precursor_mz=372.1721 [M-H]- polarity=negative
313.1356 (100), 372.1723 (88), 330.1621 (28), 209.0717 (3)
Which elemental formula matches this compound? C23H23N3O2. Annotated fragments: 330.1621 C21H20N3O-; 313.1356 C21H17N2O-. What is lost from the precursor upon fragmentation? C2H2O (ketene) to 330.1621. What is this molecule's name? (2S)-2-acetamido-3-phenyl-N-[phenyl(pyridin-3-yl)methyl]propanamide. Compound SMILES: CC(=O)NC(Cc1ccccc1)C(=O)NC(c1ccccc1)c1cccnc1. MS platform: Bruker timsTOF Pro 2. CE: 20 eV. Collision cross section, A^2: 190.9.
